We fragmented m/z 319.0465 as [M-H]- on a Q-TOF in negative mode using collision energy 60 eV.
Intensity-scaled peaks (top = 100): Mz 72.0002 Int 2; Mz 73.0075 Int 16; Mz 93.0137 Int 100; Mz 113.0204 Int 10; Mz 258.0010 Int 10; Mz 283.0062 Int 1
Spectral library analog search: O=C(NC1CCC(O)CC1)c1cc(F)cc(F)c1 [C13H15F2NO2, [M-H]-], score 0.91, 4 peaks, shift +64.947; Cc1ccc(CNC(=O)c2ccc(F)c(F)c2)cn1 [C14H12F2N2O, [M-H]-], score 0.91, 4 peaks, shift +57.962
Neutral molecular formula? C14H10F2N4OS
Fragment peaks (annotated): 113.0204 C6H3F2-, 73.0075 C6H-
Elucidated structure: Cn1nc(-c2cccs2)nc1NC(=O)c1ccc(F)cc1F
Title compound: 2,4-difluoro-N-[1-methyl-3-(thiophen-2-yl)-1H-1,2,4-triazol-5-yl]benzamide
